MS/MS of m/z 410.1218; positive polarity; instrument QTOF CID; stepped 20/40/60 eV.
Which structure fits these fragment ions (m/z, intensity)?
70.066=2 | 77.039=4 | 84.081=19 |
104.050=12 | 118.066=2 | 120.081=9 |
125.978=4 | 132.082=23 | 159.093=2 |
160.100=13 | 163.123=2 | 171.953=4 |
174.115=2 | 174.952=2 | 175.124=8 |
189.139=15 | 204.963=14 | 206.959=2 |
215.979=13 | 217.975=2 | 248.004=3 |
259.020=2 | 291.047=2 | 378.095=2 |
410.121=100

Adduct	[M+H]+
Formula	C18H23N3O4S2
Groups	ester, methoxy, tertiary amine, aniline nitrogen, sulfonamide, benzene ring, piperazine
Name	methyl 3-{[2-(4-phenylpiperazin-1-yl)ethyl]sulfamoyl}thiophene-2-carboxylate
Smiles	C1CN(CCNS(=O)(=O)c2ccsc2C(=O)OC)CCN1c1ccccc1
